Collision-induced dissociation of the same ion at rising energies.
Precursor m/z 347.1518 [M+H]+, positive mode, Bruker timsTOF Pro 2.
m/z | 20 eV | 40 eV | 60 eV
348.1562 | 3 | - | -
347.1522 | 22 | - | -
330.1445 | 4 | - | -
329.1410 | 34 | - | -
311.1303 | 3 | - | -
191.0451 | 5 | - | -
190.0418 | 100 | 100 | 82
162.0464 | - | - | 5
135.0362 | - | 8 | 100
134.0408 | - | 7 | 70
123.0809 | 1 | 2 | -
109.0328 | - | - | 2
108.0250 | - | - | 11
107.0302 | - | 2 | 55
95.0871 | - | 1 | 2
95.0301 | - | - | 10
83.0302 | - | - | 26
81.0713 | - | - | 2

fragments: 329.1410 C17H18FN4O2+; 190.0418 C9H5FN3O+; 95.0301 C6H4F+
formula: C17H19FN4O3
smiles: O=C(O)CCC1CCCCN1C(=O)c1cnn(-c2ccc(F)cc2)n1
